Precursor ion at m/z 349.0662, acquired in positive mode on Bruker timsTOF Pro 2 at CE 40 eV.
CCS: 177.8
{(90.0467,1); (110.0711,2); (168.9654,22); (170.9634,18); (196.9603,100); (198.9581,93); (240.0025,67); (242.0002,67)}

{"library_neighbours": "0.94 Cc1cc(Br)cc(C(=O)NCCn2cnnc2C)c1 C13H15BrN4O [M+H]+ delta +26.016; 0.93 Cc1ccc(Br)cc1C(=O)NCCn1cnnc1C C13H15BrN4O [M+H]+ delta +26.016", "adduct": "[M+H]+", "formula": "C15H17BrN4O", "smiles": "Cc1cc(Br)cc(C(=O)NCCn2cnnc2C2CC2)c1"}
